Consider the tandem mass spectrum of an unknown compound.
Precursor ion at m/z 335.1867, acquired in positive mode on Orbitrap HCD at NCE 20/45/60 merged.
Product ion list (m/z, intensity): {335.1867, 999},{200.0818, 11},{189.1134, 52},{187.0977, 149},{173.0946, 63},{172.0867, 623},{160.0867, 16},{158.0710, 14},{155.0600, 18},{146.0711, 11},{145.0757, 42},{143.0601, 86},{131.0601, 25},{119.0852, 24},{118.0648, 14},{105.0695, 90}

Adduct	[M+H]+
Formula	C20H22N4O
Smiles	Cc1ccccc1CCC(=O)NCc1ccc(-c2cnn(C)c2)nc1
